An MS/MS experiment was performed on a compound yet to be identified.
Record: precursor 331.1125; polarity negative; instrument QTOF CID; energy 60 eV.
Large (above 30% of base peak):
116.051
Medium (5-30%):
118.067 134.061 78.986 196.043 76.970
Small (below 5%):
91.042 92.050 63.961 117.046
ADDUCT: [M-H]-
FORMULA: C17H20N2O3S
GROUPS: amide, aniline nitrogen, sulfonamide, benzene ring
SMILES: Cc1cccc(C(=O)NC(C)c2ccccc2NS(C)(=O)=O)c1
